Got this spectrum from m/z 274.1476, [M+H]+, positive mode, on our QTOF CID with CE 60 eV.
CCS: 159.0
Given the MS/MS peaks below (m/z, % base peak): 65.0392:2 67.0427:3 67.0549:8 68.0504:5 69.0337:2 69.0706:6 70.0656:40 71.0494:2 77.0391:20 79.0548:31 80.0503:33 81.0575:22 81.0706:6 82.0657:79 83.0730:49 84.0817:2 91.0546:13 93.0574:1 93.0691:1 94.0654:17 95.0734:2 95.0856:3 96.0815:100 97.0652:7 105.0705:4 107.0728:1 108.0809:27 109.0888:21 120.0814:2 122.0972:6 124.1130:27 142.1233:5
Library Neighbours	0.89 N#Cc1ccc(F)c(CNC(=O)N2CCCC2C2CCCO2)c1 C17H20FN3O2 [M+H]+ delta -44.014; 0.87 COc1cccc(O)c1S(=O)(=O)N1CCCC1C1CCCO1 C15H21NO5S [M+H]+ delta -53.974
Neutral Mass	273.1399
Formula	C13H23NO3S
Rdbe	3
Smiles	O=S(=O)(CC1CCC1)N1CCCC1C1CCCO1
